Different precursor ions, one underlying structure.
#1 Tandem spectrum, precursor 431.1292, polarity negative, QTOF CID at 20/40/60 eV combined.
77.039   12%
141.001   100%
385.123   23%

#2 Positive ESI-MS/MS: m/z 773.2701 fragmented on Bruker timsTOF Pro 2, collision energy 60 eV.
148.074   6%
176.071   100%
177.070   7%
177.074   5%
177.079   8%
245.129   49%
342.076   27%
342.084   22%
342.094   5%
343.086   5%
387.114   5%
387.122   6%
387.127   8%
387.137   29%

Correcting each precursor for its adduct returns 386.1310 from 431.1292 as [M+HCOO]-, 386.1314 from 773.2701 as [2M+H]+.
Predicted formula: C20H22N2O4S
Peak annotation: from the [2M+H]+ precursor, 245.129 C14H17N2O2+; 176.071 C10H10NO2+; 148.074 C9H10NO+
Structure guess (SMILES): CN(C)C(=O)c1cccc(C(=O)NC2CC(S(=O)(=O)c3ccccc3)C2)c1
